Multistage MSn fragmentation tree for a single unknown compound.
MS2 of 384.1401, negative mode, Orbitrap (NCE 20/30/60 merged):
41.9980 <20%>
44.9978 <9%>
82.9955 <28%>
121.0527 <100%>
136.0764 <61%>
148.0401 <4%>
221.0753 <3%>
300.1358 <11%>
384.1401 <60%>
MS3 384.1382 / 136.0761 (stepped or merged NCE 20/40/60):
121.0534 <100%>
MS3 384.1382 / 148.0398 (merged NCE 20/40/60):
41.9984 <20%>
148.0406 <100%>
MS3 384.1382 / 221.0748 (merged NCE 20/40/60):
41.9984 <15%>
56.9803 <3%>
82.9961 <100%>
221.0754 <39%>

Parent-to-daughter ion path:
C20H22N3O3S-, minus C12H12N2O2S gives C8H10NO-
C20H22N3O3S-, minus C12H16N2OS gives C8H6NO2-
C20H22N3O3S-, minus C9H9NO2 gives C11H13N2OS-
Which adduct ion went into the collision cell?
[M-H]-
Elemental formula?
C20H23N3O3S
Which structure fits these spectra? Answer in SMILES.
COc1ccc(C)cc1NC(=O)N1CC2CC(NC(=O)c3cccs3)C1C2
